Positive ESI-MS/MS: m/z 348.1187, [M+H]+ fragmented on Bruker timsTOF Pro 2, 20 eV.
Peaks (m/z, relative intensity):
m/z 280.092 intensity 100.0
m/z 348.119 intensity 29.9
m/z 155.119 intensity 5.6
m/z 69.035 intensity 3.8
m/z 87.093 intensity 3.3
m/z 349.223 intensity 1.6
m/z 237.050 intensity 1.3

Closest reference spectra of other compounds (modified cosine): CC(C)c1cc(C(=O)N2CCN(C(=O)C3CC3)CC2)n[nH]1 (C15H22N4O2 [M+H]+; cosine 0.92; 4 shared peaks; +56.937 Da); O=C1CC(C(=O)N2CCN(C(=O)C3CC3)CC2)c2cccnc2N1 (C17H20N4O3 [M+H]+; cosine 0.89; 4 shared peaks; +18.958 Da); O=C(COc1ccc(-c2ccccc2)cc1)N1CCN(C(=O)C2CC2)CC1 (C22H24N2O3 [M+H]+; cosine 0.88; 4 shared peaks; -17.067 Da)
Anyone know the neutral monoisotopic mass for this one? 347.1104
Candidate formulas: C17H18FN3O2S (+3.0 ppm), C9H22FN5O4S2 (+4.9 ppm), C12H24F2NO4PS (-5.0 ppm); 79 CHNOPSFCl formulas within 10 ppm
Formula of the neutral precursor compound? C17H18FN3O2S
Formula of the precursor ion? C17H19FN3O2S+
Give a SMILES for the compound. N#Cc1ccc(SCC(=O)N2CCN(C(=O)C3CC3)CC2)c(F)c1
Known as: 4-{[2-(4-cyclopropanecarbonylpiperazin-1-yl)-2-oxoethyl]sulfanyl}-3-fluorobenzonitrile
